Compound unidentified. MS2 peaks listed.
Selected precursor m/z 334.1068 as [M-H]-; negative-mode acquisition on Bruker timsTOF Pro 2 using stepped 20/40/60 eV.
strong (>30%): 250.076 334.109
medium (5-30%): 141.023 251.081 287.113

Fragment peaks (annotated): 250.076 C12H13ClN3O-; 141.023 C6H6ClN2-
Neutral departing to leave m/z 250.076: C3H4N2O
Formula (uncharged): C15H18ClN5O2
Can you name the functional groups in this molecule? amide, pyrazole, aryl chloride
Structure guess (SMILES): O=C(NC1CCCC1Oc1cn[nH]c1)c1[nH]nc(C2CC2)c1Cl
